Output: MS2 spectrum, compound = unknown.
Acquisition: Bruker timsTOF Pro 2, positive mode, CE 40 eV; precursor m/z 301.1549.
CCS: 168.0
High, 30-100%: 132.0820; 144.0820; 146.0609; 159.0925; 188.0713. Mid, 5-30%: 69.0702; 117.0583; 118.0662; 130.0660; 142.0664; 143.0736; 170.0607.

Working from [M+H]+: M = 301.1549 - 1.0073 = 300.1476 Da.
Q: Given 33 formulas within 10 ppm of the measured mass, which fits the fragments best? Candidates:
C17H20N2O3 +0.8 ppm, 100%
C10H17FN8O2 +5.9 ppm, 97%
C13H16N8O +9.7 ppm, 100%
Candidates C17H20N2O3 and C13H16N8O explain the spectrum equally; C17H20N2O3 is correct (+0.8 ppm, RDBE 9).
Breaking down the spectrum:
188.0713 C11H10NO2+, loss of C6H11NO
170.0607 C11H8NO+, loss of C6H13NO2
159.0925 C10H11N2+, loss of C7H10O3; tryptophan immonium
146.0609 C9H8NO+, loss of C8H13NO2
144.0820 C10H10N+, loss of C7H11NO3
142.0664 C10H8N+, loss of C7H13NO3
132.0820 C9H10N+, loss of C8H11NO3
130.0660 C9H8N+, loss of C8H13NO3; indolylmethyl (quinolinium)
118.0662 C8H8N+, loss of C9H13NO3
Substructures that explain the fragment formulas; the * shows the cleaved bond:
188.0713 *C(Cc1c[nH]c2ccccc12)C(=O)O
170.0607 *C(=O)C(*)Cc1c[nH]c2ccccc12
159.0925 *NC(*)Cc1c[nH]c2ccccc12
144.0820 *C(*)Cc1c[nH]c2ccccc12
The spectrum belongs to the C17H20N2O3 compound O=C(NC(Cc1c[nH]c2ccccc12)C(=O)O)C1CCCC1.
